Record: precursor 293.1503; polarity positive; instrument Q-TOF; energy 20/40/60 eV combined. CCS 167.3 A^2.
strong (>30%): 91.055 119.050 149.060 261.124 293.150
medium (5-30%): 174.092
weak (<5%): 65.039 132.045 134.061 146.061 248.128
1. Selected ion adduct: [M+H]+
2. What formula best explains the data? C15H20N2O4
3. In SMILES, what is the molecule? COC(=O)c1ccccc1CN1CC(C)OC(C(N)=O)C1
4. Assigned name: methyl 2-{[(6R)-2-carbamoyl-6-methylmorpholin-4-yl]methyl}benzoate
